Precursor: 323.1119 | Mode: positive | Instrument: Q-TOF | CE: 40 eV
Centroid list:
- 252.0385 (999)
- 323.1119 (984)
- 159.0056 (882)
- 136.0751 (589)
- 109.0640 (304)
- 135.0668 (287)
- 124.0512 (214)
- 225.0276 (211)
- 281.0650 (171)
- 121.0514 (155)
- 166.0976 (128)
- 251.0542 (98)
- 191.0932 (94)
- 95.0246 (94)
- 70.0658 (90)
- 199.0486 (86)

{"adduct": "[M+H]+", "formula": "C15H13F3N4O", "smiles": "O=C(Nc1cncnc1N1CCCC1)c1ccc(F)c(F)c1F"}
